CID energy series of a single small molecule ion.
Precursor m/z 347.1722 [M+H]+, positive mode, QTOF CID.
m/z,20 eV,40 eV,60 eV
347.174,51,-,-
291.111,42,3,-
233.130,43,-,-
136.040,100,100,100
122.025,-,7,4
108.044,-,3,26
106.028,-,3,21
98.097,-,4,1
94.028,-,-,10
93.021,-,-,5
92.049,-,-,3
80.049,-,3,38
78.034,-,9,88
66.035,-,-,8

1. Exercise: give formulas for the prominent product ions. 291.111 C13H15N4O4+, 233.130 C13H17N2O2+, 136.040 C7H6NO2+, 108.044 C6H6NO+, 106.028 C6H4NO+, 80.049 C5H6N+, 78.034 C5H4N+
2. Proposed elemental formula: C17H22N4O4
3. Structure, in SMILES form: COCc1nc(C2CCCCCN2C(=O)c2cccnc2OC)no1
